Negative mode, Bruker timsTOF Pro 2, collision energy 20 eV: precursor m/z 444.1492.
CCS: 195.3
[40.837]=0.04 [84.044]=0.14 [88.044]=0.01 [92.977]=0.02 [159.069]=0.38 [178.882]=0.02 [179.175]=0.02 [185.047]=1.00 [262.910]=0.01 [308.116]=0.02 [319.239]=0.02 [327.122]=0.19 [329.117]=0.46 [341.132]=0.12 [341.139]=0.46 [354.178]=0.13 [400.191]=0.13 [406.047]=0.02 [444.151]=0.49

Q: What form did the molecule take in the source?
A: [M+HCOO]-
Q: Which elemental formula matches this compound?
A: C20H19F2N5O2
Q: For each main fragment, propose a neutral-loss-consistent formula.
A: 185.047 C9H5N4O-
Q: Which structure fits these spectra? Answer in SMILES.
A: c12ccccc1n1c(CNC(C)c3cccc(OC(F)F)c3)nnc1n(C)c2=O
